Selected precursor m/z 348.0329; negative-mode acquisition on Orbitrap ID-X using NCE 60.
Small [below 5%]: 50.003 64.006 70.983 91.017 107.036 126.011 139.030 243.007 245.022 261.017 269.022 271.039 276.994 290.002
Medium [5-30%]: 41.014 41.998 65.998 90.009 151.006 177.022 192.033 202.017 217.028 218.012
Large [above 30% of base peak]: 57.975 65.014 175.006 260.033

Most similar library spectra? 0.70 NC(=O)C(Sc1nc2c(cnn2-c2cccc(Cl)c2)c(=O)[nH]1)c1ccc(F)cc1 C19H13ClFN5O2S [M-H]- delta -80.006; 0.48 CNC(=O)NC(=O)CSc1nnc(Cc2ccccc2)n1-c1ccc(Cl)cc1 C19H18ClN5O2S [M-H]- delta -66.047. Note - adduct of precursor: [M-H]-. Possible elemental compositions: C14H12ClN5O2S (+0.4 ppm), C11H19Cl2FNO4P (-3.2 ppm), C11H10ClF2N5O4 (+3.5 ppm), C9H12ClF4N5OS (+4.2 ppm); 60 CHNOPSFCl formulas within 5 ppm. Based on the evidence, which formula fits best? C14H12ClN5O2S. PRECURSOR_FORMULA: C14H11ClN5O2S-. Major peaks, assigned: 276.994 C11H6ClN4OS-, 217.028 C10H6ClN4-, 57.975 CNS-, 41.998 CNO-. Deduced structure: CC(Sc1nc2c(cnn2-c2cccc(Cl)c2)c(=O)[nH]1)C(N)=O. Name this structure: HS38.
